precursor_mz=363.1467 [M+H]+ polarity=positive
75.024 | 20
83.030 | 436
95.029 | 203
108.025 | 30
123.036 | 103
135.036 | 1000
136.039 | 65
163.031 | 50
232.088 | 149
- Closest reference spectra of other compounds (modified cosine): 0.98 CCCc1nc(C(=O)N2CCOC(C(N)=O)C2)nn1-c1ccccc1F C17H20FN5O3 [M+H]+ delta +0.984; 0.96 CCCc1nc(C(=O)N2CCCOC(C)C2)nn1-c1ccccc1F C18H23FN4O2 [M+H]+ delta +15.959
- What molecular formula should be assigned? C17H19FN4O4
- Structure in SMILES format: CCCc1nc(C(=O)N2CCOC(C(=O)O)C2)nn1-c1ccccc1F
- Name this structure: 4-[1-(2-fluorophenyl)-5-propyl-1H-1,2,4-triazole-3-carbonyl]morpholine-2-carboxylic acid
- MS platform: Bruker timsTOF Pro 2
- Which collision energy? 60 eV
- CCS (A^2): 183.1
